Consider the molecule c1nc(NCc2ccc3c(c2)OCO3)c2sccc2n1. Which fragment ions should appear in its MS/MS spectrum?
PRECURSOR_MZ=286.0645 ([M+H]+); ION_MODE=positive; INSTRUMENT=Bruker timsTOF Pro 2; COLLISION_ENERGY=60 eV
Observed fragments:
strong (>30%): 77.039 [C6H5+] 135.044 [C8H7O2+] 105.034 [C7H5O+]
medium (5-30%): 79.054 [C6H7+] 143.037 115.042 [C8H5N+]
Ion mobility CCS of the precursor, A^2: 165.9
